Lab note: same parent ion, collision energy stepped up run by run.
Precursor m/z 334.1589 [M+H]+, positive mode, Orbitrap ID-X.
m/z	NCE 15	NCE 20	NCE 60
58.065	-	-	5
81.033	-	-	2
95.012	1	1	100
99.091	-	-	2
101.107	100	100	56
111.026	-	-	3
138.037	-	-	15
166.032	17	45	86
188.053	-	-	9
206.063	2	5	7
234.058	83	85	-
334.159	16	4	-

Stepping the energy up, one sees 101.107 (C5H13N2+) lose its lead to 95.012 (C5H3O2+).
{"formula": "C17H23N3O2S", "smiles": "Cc1sc(NC(=O)c2ccco2)c(CN2CCN(C)CC2)c1C"}
